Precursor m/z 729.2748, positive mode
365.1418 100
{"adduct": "[2M+H]+", "formula": "C20H17FN4O2", "instrument": "Bruker timsTOF Pro 2", "collision_energy": "20 eV", "ccs": "252.6"}
